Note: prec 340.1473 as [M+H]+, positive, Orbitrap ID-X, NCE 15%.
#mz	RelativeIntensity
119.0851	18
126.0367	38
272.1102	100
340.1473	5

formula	C19H21N3OS
fragments	272.1102 C16H18NOS+, 126.0367 C6H8NS+, 119.0851 C9H11+
smiles	CCC(C(=O)NCC(c1ccsc1)n1cccn1)c1ccccc1
